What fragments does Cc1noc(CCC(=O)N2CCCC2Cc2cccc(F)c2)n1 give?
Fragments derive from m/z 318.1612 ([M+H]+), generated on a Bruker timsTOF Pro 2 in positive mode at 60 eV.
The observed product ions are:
dominant (>30%): [109.0454]
intermediate (5-30%): [135.0611 / 115.0547 / 83.0278 / 133.0455]
minor (<5%): [70.0659 / 123.0613 / 148.0681 / 69.0453 / 147.0609 / 163.0922 / 146.0529]
CCS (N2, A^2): 171.0
